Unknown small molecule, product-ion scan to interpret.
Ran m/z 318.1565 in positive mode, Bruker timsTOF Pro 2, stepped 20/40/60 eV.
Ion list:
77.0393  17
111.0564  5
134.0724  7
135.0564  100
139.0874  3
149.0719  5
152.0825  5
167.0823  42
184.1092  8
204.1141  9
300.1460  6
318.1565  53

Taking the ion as [M+H]+, the neutral mass is 318.1565 - 1.0073 = 317.1492 Da.
Q: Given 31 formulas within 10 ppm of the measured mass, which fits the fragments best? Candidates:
C15H19N5O3 +1.4 ppm, 100%
C12H20FN5O4 -2.2 ppm, 100%
C13H24N3O4P -3.8 ppm, 100%
C10H20ClN9O +4.1 ppm, 100%
C14H24ClN3O3 -4.4 ppm, 100%
Equal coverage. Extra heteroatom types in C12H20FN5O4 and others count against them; C15H19N5O3 stands (+1.4 ppm, RDBE 9).
Main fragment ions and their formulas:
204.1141 C11H14N3O+, loss of C4H6N2O2
184.1092 C8H14N3O2+, loss of C7H6N2O
167.0823 C8H11N2O2+, loss of C7H9N3O
135.0564 C7H7N2O+, loss of C8H13N3O2
134.0724 C7H8N3+, loss of C8H12N2O3
This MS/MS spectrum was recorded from Cn1cc(OC2COCC2NC(=O)c2cc(C3CC3)[nH]n2)cn1, which has the formula C15H19N5O3.
